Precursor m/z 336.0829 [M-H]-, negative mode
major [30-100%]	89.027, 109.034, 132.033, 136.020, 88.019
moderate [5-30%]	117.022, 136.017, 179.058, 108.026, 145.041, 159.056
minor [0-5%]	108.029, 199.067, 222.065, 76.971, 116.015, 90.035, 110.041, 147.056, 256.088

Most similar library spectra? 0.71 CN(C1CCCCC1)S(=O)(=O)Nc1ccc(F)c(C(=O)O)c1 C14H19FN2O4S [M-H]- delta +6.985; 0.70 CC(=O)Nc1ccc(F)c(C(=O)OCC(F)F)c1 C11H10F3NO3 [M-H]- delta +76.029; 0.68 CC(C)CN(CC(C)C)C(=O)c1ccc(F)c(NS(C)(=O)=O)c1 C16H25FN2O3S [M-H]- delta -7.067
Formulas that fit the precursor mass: C17H20ClNO2S (-0.4 ppm), C13H10F3N7O (+0.8 ppm), C15H16FN3O3S (+1.6 ppm); 83 CHNOPSFCl formulas within 10 ppm
Empirical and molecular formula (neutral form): C15H16FN3O3S
Annotated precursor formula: C15H15FN3O3S-
Which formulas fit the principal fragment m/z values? 199.067 C12H8FN2-; 159.056 C9H7N2O-; 136.020 C7H3FNO-; 132.033 C7H4N2O-; 117.022 C7H3NO-; 108.026 C6H3FN-; 89.027 C6H3N-; 88.019 C6H2N-
In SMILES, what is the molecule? CN(Cc1ccncc1)C(=O)c1ccc(F)c(NS(C)(=O)=O)c1
Which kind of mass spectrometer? Bruker timsTOF Pro 2
CE: 60 eV
Collision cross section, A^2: 178.0
